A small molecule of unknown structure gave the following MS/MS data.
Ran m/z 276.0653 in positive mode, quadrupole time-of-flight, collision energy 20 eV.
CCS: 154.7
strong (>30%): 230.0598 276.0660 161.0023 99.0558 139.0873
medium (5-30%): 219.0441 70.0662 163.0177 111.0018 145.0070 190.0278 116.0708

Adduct [M+H]+ -> M = 276.0653 - 1.0073 = 275.0580 Da
Searched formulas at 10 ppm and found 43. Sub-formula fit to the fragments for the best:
C8H11FN5O3P -1.2 ppm, 97%
C9H13N3O5S +1.6 ppm, 100%
C11H10N5O2P +3.0 ppm, 96%
Parsimony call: C9H13N3O5S (+1.6 ppm, RDBE 5) beats C8H11FN5O3P, which covers the fragments equally but needs more heteroatom kinds.
With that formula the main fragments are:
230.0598 C8H12N3O3S+, loss of formic acid (or H2O + CO) (CH2O2)
219.0441 C7H11N2O4S+, loss of C2H3NO
190.0278 C5H8N3O3S+, loss of C4H6O2
163.0177 C4H7N2O3S+, loss of C5H7NO2
161.0023 C4H5N2O3S+, loss of C5H9NO2
145.0070 C4H5N2O2S+, loss of C5H9NO3
116.0708 C5H10NO2+, loss of C4H4N2O3S
99.0558 C4H7N2O+, loss of C5H7NO4S
70.0662 C4H8N+, loss of C5H6N2O5S
Substructures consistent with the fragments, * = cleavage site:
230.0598 *CN(CC=C)S(=O)(=O)c1c(N)noc1C
163.0177 *S(=O)(=O)c1c(N)noc1C
161.0023 *S(=O)(=O)c1c(N)noc1C
116.0708 *N(CC=C)CC(=O)O
Structure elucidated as OC(=O)CN(CC=C)S(=O)(=O)c1c(N)noc1C; its formula is C9H13N3O5S.
